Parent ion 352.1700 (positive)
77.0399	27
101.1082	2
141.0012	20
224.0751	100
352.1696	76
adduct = [M+H]+
neutral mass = 351.1617
candidate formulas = C10H25N9OS2 (+1.1 ppm), C17H25N3O3S (+3.0 ppm), C16H28Cl2FN3 (-4.9 ppm), C14H26F5NOS (-8.0 ppm), C22H25NOS (-8.4 ppm); 48 CHNOPSFCl formulas within 10 ppm
formula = C17H25N3O3S
precursor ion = C17H26N3O3S+
diagnostic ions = 77.0399 = phenyl
name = 1-[1-(benzenesulfonyl)piperidine-2-carbonyl]-4-methylpiperazine
smiles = CN1CCN(C(=O)C2CCCCN2S(=O)(=O)c2ccccc2)CC1
instrument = Bruker timsTOF Pro 2
collision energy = 20/40/60 eV combined
ccs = 176.8
